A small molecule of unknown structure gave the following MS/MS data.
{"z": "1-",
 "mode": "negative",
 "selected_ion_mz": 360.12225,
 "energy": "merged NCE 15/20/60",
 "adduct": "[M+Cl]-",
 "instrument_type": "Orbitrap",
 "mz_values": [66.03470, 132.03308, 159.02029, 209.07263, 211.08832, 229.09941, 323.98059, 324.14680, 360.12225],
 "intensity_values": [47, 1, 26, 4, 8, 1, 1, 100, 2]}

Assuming [M+Cl]-, what neutral mass results? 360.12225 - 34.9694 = 325.1528 Da.
Taking C17H19N5O2 from the 15 candidates at 5 ppm (-3.2 ppm error, RDBE 11).
Explaining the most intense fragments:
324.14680 C17H18N5O2-, loss of hydrogen chloride (ClH)
66.03470 C4H4N-, loss of C13H15ClN4O2
Substructures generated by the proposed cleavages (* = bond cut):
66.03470 *n1cccc1
Result: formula C17H19N5O2, SMILES CC(C)n1nnc2ccc(NC(=O)CCn3cccc3)cc2c1=O
